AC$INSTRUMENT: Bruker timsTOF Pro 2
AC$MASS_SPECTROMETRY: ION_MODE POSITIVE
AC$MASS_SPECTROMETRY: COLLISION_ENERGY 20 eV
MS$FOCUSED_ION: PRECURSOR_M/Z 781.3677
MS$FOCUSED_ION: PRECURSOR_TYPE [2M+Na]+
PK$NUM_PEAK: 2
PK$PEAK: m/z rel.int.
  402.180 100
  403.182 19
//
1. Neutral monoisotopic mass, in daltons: 379.1896
2. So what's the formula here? C22H25N3O3
